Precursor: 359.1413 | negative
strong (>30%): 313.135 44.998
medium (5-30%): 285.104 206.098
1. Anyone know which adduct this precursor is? [M+HCOO]-
2. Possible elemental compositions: C18H19FN2O2 (+0.1 ppm), C9H22N4O8 (-2.1 ppm), C10H23FN4O4S (+2.2 ppm); 20 CHNOPSFCl formulas within 5 ppm
3. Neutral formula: C18H19FN2O2
4. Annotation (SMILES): c1(C)ccc(CNC(=O)C2CCOC2c2ccncc2)cc1F
5. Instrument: Orbitrap ID-X
6. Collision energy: 20% (normalized)
